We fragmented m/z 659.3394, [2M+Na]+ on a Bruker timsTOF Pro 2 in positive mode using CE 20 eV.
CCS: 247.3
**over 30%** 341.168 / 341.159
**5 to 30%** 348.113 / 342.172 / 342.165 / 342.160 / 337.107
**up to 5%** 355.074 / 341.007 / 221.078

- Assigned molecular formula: C18H23FN2O2
